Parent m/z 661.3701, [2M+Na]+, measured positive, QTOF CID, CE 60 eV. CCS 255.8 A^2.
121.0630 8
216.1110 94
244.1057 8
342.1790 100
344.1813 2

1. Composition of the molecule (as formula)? C17H25N3O3
2. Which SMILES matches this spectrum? O=C(N1CCCC(c2noc(C3CC3)n2)C1)C1(O)CCCCC1
